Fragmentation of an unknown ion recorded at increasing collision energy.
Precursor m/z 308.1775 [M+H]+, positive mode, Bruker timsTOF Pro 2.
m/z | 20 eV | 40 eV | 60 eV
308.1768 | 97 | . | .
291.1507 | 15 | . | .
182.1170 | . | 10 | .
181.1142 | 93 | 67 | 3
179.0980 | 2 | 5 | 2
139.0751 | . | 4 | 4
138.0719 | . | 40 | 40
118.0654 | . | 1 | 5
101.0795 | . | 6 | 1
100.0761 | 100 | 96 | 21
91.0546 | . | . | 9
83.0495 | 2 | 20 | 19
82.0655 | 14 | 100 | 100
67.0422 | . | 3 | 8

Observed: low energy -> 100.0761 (C5H10NO+) base peak; high energy -> 82.0655 (C5H8N+) base peak.
Label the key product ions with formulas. 291.1507 C16H20FN2O2+; 181.1142 C10H14FN2+; 138.0719 C8H9FN+; 100.0761 C5H10NO+; 83.0495 C5H7O+; 82.0655 C5H8N+
Identify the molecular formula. C16H22FN3O2
Proposed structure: NC1(C(=O)N2CCN(c3ccccc3F)CC2)CCC(O)C1
Known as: 3-amino-3-[4-(2-fluorophenyl)piperazine-1-carbonyl]cyclopentan-1-ol
